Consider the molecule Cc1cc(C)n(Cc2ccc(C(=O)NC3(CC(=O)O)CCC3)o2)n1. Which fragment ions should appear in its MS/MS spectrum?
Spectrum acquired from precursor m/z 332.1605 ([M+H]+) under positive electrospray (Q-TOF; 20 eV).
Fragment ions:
332.1614 ... 94
236.0923 ... 1000
190.0868 ... 22
180.0660 ... 75
164.1074 ... 24
124.0398 ... 20
107.0495 ... 177
